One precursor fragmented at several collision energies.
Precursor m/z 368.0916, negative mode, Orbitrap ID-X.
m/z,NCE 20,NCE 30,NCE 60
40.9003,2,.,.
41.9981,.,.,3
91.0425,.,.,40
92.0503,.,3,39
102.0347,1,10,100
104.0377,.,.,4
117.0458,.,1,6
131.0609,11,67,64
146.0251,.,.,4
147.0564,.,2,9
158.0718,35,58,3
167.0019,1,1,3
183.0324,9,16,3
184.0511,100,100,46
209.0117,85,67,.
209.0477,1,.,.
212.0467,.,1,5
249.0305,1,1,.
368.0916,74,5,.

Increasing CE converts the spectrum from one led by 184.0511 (C10H6N3O-) to one led by 102.0347 (C7H4N-).
{"adduct": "[M-H]-", "fragments": "209.0117 C9H6ClN2O2-; 184.0511 C10H6N3O-; 183.0324 C8H8ClN2O-; 158.0718 C9H8N3-; 131.0609 C8H7N2-; 102.0347 C7H4N-; 92.0503 C6H6N-; 91.0425 C6H5N-", "formula": "C18H16ClN5O2", "smiles": "CC(=O)Nc1cc(NC(=O)Cc2cnn(-c3ccccc3)n2)ccc1Cl"}
